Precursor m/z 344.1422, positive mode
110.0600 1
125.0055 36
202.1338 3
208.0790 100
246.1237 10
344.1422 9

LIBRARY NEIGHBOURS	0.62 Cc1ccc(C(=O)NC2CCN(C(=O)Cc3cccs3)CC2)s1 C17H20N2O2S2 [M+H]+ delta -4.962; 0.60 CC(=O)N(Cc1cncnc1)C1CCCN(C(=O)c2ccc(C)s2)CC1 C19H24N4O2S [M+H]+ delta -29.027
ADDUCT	[M+H]+
FORMULA	C18H21N3O2S
FRAGMENTS	246.1237 C13H16N3O2+; 208.0790 C11H14NOS+; 125.0055 C6H5OS+
SMILES	Cc1csc(C(=O)N2CCC(COc3ccc(C4CC4)nn3)C2)c1
INSTRUMENT	Orbitrap ID-X
COLLISION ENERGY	NCE 20
